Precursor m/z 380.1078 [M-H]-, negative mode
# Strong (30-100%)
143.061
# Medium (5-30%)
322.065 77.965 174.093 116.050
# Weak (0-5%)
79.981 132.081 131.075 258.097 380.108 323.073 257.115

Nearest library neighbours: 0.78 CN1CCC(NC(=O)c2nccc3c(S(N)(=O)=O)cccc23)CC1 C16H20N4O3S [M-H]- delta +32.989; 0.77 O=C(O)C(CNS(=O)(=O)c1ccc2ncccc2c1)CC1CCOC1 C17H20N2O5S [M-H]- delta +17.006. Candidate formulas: C20H19N3O3S (+1.0 ppm), C17H17F6NO2 (-3.3 ppm), C14H22Cl2FN5O2 (+4.2 ppm); 129 CHNOPSFCl formulas within 10 ppm. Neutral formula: C20H19N3O3S. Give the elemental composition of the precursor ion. C20H18N3O3S-. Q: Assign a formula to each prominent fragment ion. 322.065 C17H12N3O2S-; 174.093 C11H12NO-; 143.061 C9H7N2-; 116.050 C8H6N-; 77.965 NO2S-. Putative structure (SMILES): CC(=O)N1c2ccc(S(=O)(=O)Nc3cccc4cccnc34)cc2CC1C. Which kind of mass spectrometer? Bruker timsTOF Pro 2. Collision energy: 60 eV. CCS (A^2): 204.1.
